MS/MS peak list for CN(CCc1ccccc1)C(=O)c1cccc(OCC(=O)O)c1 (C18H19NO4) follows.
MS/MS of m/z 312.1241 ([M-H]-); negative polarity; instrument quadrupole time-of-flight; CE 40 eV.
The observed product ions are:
150.056 100.0; 254.119 64.1; 162.056 39.3; 93.035 23.1; 107.050 2.2.
